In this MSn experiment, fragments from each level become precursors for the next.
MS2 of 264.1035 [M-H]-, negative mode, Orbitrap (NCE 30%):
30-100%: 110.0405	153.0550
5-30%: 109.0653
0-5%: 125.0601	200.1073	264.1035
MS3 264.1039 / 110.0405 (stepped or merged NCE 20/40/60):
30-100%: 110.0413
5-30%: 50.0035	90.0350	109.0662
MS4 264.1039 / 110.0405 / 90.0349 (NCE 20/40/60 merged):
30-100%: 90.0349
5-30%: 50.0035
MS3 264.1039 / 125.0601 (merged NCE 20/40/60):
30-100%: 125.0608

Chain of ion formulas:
C14H15FNO3-, minus C8H10O3 gives C6H5FN-, minus FH gives C6H4N-
C14H15FNO3-, minus C7H6FNO gives C7H9O2-
{"formula": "C14H16FNO3", "name": "2-[(2-fluorophenyl)carbamoyl]cyclohexane-1-carboxylic acid", "smiles": "O=C(O)C1CCCCC1C(=O)Nc1ccccc1F"}
